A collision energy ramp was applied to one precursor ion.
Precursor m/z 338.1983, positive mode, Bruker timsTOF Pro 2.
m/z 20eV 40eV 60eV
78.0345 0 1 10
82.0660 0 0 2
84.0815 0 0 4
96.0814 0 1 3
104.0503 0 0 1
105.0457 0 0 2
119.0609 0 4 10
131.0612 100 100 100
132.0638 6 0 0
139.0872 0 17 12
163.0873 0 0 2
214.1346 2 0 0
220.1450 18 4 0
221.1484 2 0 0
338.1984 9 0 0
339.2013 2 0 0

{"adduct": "[M+H]+", "fragments": "220.1450 C12H18N3O+, 139.0872 C7H11N2O+, 131.0612 C8H7N2+, 119.0609 C7H7N2+", "formula": "C19H23N5O", "smiles": "c1ccn2c(CN3CCCCC3c3nnc(C4CCC4)o3)cnc2c1"}
